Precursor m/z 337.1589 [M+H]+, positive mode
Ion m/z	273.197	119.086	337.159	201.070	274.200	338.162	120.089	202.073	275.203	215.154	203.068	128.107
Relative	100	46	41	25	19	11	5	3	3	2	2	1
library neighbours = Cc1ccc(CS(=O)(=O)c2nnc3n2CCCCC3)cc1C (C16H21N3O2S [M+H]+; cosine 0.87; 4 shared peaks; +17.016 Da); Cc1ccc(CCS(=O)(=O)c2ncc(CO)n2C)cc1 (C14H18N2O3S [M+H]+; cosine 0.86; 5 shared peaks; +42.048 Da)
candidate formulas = C17H24N2O3S (+2.6 ppm), C15H26F2N2S2 (+3.2 ppm), C15H26FO5P (+4.3 ppm), C12H24F4N2O2S (+6.4 ppm), C10H24F3N4O3P (-6.5 ppm); 50 CHNOPSFCl formulas within 10 ppm
formula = C17H24N2O3S
precursor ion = C17H25N2O3S+
fragments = 119.086 C9H11+
smiles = COCCn1c(S(=O)(=O)Cc2cc(C)cc(C)c2)nc(C)c1C
instrument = Bruker timsTOF Pro 2
collision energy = 20 eV
ccs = 172.5
